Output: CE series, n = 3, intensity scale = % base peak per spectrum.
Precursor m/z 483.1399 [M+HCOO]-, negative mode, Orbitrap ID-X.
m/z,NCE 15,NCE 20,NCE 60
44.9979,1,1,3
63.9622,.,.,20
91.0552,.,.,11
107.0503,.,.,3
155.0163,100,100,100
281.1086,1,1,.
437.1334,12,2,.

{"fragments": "437.1334 C24H22FN2O3S-, 91.0552 C7H7-, 63.9622 O2S-", "formula": "C24H23FN2O3S", "smiles": "Cc1ccc(S(=O)(=O)N2CCCc3cc(NC(=O)Cc4ccc(F)cc4)ccc32)cc1"}
